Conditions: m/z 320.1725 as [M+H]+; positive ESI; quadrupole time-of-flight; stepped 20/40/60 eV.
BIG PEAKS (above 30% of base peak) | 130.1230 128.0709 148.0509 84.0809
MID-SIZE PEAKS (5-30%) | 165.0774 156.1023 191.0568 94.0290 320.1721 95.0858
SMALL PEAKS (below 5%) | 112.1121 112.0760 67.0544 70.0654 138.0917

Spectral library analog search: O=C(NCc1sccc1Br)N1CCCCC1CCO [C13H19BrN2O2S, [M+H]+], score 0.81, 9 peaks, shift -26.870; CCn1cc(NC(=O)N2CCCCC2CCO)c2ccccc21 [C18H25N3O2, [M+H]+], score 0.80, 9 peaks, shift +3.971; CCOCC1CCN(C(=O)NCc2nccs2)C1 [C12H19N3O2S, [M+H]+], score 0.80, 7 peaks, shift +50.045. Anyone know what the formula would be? C15H21N5O3. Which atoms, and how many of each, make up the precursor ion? C15H22N5O3+. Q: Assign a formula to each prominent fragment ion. 165.0774 C7H9N4O+; 148.0509 C7H6N3O+; 130.1230 C7H16NO+; 128.0709 C6H10NO2+; 84.0809 C5H10N+. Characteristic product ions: 84.0809 = tetrahydropyridinium (piperidine type). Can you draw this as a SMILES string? o1cccc1-c1n[nH]c(CNC(=O)N2CCCCC2CCO)n1.
